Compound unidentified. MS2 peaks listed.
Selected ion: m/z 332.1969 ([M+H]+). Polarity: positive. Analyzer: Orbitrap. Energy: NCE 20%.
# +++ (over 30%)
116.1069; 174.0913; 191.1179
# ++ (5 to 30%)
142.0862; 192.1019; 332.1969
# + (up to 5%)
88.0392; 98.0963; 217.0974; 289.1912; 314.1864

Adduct [M+H]+ -> M = 332.1969 - 1.0073 = 331.1896 Da
14 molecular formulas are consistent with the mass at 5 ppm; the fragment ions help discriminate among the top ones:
C18H25N3O3 +0.1 ppm, 100%
C9H27FN7O3P -0.2 ppm, 94%
C11H22FN9O2 +4.8 ppm, 81%
C18H25N3O3 was retained as the molecular formula: +0.1 ppm, RDBE 8, best fragment agreement.
With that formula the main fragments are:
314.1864 C18H24N3O2+, loss of water (H2O)
217.0974 C12H13N2O2+, loss of C6H13NO
191.1179 C11H15N2O+, loss of C7H11NO2
174.0913 C11H12NO+, loss of C7H14N2O2
142.0862 C7H12NO2+, loss of C11H14N2O
116.1069 C6H14NO+, loss of C12H12N2O2
98.0963 C6H12N+, loss of C12H14N2O3
Each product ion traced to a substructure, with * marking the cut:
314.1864 *CC1CCCN(C(=O)NCc2cccc(N3CCCC3=O)c2)C1
217.0974 *C(=O)NCc1cccc(N2CCCC2=O)c1
191.1179 *NCc1cccc(N2CCCC2=O)c1
174.0913 *Cc1cccc(N2CCCC2=O)c1
The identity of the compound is O=C(NCc1cccc(N2CCCC2=O)c1)N1CCCC(CO)C1, formula C18H25N3O3.
